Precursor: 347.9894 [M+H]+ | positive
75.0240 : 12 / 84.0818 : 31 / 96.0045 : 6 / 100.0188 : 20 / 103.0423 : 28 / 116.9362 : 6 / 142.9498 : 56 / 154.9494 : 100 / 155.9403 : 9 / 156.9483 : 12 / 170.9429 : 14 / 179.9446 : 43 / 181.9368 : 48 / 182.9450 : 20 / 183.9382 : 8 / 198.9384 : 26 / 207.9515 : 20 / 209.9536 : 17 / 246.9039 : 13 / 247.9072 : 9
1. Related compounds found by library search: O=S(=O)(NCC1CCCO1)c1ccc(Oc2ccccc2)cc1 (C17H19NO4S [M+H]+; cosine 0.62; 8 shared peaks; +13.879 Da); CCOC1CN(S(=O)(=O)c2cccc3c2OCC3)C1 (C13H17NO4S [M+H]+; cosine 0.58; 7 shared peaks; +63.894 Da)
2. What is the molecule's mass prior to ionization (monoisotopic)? 346.9827
3. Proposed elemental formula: C12H14BrNO4S
4. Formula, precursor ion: C12H15BrNO4S+
5. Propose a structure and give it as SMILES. S(=O)(=O)(c1cc(Br)ccc1C(=O)O)N1CCC(C)C1
6. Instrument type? Bruker timsTOF Pro 2
7. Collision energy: 60 eV
8. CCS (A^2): 163.0
